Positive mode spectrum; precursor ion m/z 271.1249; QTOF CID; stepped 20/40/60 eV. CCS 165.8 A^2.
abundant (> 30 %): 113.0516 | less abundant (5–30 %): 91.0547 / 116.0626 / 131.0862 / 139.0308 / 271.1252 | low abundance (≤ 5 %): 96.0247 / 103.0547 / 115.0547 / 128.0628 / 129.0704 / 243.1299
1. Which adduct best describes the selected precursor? [M+H]+
2. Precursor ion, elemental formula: C16H16FN2O+
3. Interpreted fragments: 139.0308 C6H4FN2O+, 129.0704 C10H9+, 116.0626 C9H8+, 115.0547 C9H7+, 113.0516 C5H6FN2+, 91.0547 C7H7+
4. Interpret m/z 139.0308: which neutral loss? C10H12
5. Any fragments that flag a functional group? 91.0547 = benzyl/tropylium
6. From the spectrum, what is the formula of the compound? C16H15FN2O
7. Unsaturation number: 10
8. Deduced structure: c1cncc(F)c1NC(=O)C(c1ccccc1)C1CC1
